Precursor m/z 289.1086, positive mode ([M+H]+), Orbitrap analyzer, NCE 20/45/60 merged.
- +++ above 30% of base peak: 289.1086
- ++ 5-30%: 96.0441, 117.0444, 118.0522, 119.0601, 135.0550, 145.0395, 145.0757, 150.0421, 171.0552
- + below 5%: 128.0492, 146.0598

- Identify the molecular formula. C17H12N4O
- Give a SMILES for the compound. O=C(Nc1cnc2ccccc2c1)c1ccc2nccn2c1
